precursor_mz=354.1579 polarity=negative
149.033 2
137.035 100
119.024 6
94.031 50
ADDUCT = [M-H]-
FORMULA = C18H21N5O3
SMILES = O=C(NCCC(=O)N1CCN(c2ccccn2)CC1)c1ccc(O)nc1
INSTRUMENT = Bruker timsTOF Pro 2
COLLISION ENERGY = 40 eV
CCS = 181.1
